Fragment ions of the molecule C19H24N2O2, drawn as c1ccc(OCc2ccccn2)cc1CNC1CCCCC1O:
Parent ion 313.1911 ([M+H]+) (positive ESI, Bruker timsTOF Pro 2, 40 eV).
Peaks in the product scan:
198.092|100;
196.077|17;
183.069|15;
181.088|7;
180.082|11;
170.097|49;
169.088|4;
168.082|8;
155.073|6;
154.066|8;
92.050|18;
91.055|4
Ion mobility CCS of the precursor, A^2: 173.9
